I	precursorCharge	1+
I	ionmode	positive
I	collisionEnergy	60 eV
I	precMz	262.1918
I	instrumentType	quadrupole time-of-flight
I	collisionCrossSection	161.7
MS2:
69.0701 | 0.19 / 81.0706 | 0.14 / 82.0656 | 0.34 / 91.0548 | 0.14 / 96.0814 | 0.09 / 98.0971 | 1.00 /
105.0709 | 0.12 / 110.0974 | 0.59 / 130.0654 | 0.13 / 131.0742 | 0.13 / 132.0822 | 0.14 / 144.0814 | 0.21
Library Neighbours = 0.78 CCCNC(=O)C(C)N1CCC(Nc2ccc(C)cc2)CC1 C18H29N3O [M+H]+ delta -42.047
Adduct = [M+H]+
Candidate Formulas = C15H23N3O (+1.6 ppm), C12H24FN3O2 (-2.8 ppm), C13H28NO2P (-4.8 ppm), C14H28ClNO (-5.4 ppm); 5 CHNOPSFCl formulas within 10 ppm
Formula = C15H23N3O
Fragments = 144.0814 C10H10N+; 132.0822 C9H10N+; 110.0974 C7H12N+; 98.0971 C6H12N+; 91.0548 C7H7+; 82.0656 C5H8N+; 81.0706 C6H9+; 69.0701 C5H9+
Rdbe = 6
Smiles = Cc1ccc(NC2CCN(C(C)C(N)=O)CC2)cc1
